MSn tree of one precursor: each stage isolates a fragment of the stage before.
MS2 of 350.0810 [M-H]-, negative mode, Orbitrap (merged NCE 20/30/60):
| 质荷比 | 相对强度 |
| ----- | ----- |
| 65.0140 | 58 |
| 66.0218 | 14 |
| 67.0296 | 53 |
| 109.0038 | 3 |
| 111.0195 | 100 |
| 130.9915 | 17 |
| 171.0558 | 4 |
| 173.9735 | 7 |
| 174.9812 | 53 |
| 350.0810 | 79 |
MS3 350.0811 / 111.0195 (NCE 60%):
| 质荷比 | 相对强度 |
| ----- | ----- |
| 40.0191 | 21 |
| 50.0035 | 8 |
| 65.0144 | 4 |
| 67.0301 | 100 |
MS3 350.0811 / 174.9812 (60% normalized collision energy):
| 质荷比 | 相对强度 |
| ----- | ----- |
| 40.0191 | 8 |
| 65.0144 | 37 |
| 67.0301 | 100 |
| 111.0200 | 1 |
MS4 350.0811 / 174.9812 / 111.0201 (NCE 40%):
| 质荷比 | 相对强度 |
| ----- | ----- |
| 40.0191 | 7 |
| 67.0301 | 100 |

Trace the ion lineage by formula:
C15H16N3O5S-, minus C11H13NO3S gives C4H3N2O2-
C15H16N3O5S-, minus C11H13NO gives C4H3N2O4S-, minus O2S gives C4H3N2O2-
- Formula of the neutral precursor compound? C15H17N3O5S
- Resolved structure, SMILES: O=S(=O)(c1[nH]ncc1C(=O)O)N(Cc1ccccc1OC)C1CC1
